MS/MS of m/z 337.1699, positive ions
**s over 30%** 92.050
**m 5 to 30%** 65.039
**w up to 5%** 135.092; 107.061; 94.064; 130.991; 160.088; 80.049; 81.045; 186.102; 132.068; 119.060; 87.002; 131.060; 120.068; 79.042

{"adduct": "[M+H]+", "formula": "C16H24N4O2S", "fragments": "135.092 C8H11N2+, 130.991 C3H3N2O2S+, 107.061 C6H7N2+, 94.064 C6H8N+, 92.050 C6H6N+", "smiles": "CCC(C)n1cnc(S(=O)(=O)N(Cc2cccnc2)C(C)C)c1", "instrument": "Bruker timsTOF Pro 2", "collision_energy": "60 eV", "ccs": "183.1"}
